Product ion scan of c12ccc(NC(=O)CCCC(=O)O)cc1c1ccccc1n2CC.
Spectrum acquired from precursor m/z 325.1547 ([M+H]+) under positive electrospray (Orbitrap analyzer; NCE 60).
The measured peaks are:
87.0433 : 9 | 179.0725 : 9 | 182.0833 : 34 | 194.0960 : 7 | 195.0909 : 7 | 209.1070 : 100 | 210.1149 : 19 | 211.1226 : 40 | 223.1227 : 78 | 232.0995 : 10 | 261.1386 : 14 | 279.1496 : 15
